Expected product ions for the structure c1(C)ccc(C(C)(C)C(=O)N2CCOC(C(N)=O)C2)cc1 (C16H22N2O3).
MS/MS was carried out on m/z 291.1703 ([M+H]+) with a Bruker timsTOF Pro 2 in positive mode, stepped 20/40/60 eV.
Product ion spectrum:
strong (>30%): 105.070 133.102
medium (5-30%): 93.070 131.082
weak (<5%): 77.039 79.054 86.060 91.054 103.055 291.170
